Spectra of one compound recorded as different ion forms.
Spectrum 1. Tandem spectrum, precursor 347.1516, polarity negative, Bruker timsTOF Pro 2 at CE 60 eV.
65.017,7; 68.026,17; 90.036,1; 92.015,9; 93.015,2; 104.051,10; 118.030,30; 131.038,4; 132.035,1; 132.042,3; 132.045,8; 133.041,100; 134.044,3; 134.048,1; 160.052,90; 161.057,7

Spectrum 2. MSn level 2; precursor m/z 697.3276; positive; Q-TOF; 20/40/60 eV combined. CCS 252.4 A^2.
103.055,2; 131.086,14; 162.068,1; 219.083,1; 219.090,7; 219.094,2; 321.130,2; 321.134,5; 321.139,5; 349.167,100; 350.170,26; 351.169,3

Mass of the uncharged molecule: 348.1589 from 347.1516 as [M-H]-; 348.1602 from 697.3276 as [2M+H]+.
formula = C20H20N4O2
fragments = from the [2M+H]+ precursor, 349.167 C20H21N4O2+, 321.134 C18H17N4O2+, 219.090 C10H11N4O2+, 131.086 C10H11+
smiles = O=C(COc1cccc(-n2cncn2)c1)NC1(c2ccccc2)CCC1
name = N-(1-phenylcyclobutyl)-2-[3-(1H-1,2,4-triazol-1-yl)phenoxy]acetamide
